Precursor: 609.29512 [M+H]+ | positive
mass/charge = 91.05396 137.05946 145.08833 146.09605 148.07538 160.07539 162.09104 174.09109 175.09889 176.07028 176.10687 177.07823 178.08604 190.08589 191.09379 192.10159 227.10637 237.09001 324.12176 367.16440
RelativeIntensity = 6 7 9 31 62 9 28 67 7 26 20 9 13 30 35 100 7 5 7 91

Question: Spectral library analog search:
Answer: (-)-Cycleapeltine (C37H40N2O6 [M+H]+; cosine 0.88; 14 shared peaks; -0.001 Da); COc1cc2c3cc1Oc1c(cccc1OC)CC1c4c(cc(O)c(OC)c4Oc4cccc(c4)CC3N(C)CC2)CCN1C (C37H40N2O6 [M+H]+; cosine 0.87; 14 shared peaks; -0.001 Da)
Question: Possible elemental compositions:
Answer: C37H40N2O6 (-1.3 ppm), C27H51Cl2FO9 (-2.6 ppm), C29H44F4N2O5S (-4.7 ppm); 255 CHNOPSFCl formulas within 5 ppm
Question: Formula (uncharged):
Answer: C37H40N2O6
Question: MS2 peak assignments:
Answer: 91.05396 C7H7+
Question: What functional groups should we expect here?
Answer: phenol; methoxy; tertiary amine; benzene ring
Question: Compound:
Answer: Fangchinoline
Question: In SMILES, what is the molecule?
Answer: COc1ccc2cc1Oc1ccc(cc1)CC1c3cc(c(OC)cc3CCN1C)Oc1c(O)c(OC)cc3c1C(C2)N(C)CC3
Question: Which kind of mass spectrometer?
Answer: Orbitrap ID-X
Question: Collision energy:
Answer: 60% (normalized)
